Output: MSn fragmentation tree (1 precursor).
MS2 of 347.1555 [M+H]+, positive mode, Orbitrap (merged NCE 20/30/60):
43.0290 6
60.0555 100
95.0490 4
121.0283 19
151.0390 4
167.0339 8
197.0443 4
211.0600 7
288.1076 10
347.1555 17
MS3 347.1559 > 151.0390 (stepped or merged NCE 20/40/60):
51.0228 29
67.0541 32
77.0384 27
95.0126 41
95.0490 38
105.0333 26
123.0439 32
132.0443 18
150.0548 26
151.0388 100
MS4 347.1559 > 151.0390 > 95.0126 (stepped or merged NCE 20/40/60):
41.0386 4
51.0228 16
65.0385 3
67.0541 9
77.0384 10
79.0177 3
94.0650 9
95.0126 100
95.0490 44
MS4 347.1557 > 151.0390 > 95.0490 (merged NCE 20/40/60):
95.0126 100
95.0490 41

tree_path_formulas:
C13H23N4O7+ -(C5H16N4O4)-> C8H7O3+ -(C3H4O)-> C5H3O2+
C13H23N4O7+ -(C5H16N4O4)-> C8H7O3+ -(C2O2)-> C6H7O+
Formula	C13H22N4O7
Smiles	O(C)C(C(O)CO)C1OC(C(=O)O)=CC(N=C(N)N)C1NC(C)=O
Name	Laninamivir
